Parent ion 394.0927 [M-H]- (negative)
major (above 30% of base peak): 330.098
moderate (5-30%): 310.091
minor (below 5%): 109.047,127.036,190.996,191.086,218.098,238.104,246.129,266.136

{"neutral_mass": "395.1003", "formula": "C19H19F2NO4S", "precursor_ion": "C19H18F2NO4S-", "fragments": "310.091 C18H16NO2S-, 127.036 C7H5F2-", "groups": "carboxylic acid, sulfonamide, benzene ring, piperidine, aryl fluoride", "smiles": "Cc1ccc(S(=O)(=O)N2CCC(C(=O)O)(c3ccccc3)CC2)c(F)c1F", "name": "1-(2,3-difluoro-4-methylbenzenesulfonyl)-4-phenylpiperidine-4-carboxylic acid", "instrument": "Bruker timsTOF Pro 2", "collision_energy": "stepped 20/40/60 eV", "ccs": "200.9"}
